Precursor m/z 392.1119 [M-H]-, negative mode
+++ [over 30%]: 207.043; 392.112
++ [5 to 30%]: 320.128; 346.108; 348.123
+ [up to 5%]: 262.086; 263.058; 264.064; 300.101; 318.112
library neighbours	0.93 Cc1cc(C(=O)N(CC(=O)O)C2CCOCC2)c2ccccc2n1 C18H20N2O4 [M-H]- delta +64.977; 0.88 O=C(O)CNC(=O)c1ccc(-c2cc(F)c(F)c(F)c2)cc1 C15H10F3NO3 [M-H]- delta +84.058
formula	C20H18F3NO4
smiles	O=C(O)CN(C(=O)c1ccc(-c2cc(F)c(F)c(F)c2)cc1)C1CCOCC1
name	2-[N-(oxan-4-yl)-1-{3',4',5'-trifluoro-[1,1'-biphenyl]-4-yl}formamido]acetic acid
instrument	Bruker timsTOF Pro 2
collision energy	20 eV
ccs	197.4
